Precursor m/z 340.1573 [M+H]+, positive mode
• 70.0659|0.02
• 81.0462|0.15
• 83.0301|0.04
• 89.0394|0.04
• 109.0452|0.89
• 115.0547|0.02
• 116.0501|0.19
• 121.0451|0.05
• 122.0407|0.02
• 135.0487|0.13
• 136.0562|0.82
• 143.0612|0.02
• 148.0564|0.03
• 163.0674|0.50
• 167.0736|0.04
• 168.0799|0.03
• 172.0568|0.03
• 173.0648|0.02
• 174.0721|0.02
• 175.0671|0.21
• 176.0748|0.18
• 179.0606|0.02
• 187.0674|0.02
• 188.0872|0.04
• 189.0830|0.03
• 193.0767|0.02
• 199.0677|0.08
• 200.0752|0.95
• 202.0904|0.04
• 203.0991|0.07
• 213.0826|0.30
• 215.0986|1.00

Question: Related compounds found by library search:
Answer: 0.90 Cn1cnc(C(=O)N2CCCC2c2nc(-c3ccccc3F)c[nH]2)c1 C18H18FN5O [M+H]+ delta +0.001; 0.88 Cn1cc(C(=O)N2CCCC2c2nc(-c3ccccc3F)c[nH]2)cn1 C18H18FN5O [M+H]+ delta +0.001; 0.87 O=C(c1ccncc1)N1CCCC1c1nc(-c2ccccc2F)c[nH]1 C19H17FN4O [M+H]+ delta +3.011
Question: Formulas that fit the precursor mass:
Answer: C18H18FN5O (+1.4 ppm), C17H22FNO5 (+5.4 ppm), C19H27Cl2N (-6.0 ppm), C12H23ClFN5O3 (+7.9 ppm); 43 CHNOPSFCl formulas within 10 ppm
Question: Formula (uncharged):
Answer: C18H18FN5O
Question: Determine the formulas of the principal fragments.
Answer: 215.0986 C13H12FN2+, 200.0752 C12H9FN2+, 109.0452 C7H6F+
Question: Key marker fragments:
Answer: 109.0452 = fluorobenzyl
Question: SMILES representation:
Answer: C1(c2nc(-c3ccccc3F)c[nH]2)CCCN1C(=O)Cc1ccn[nH]1
Question: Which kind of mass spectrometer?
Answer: Bruker timsTOF Pro 2
Question: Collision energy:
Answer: 60 eV
Question: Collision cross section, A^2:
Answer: 176.9
